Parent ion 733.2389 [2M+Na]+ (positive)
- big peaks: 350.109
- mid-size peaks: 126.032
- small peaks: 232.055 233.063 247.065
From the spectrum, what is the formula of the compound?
C18H15F2N5O
SMILES:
CC(C(=O)N1CCc2c(F)cc(F)cc21)n1nnc(-c2ccccc2)n1
Which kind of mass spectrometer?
Bruker timsTOF Pro 2
Which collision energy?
60 eV
Collision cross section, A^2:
252.7
